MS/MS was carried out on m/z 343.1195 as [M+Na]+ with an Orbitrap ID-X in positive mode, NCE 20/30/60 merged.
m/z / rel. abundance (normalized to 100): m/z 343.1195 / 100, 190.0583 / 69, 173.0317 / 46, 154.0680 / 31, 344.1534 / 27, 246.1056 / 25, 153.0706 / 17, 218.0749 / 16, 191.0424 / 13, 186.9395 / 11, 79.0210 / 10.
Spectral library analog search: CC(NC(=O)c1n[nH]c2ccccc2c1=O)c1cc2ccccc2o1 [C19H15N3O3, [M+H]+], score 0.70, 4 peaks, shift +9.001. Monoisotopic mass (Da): 320.1307. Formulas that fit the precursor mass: C15H20N4O2S (-1.3 ppm), C10H21ClN8S (+1.4 ppm), C7H22ClFN8OS (-2.2 ppm), C9H23Cl2FN6O (+2.6 ppm), C12H21FN4O3S (-4.9 ppm); 24 CHNOPSFCl formulas within 5 ppm. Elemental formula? C15H20N4O2S. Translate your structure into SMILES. C(C)(C)(NC(=O)c1nc(C)c(C)[nH]c1=O)c1nc(C)c(C)s1.
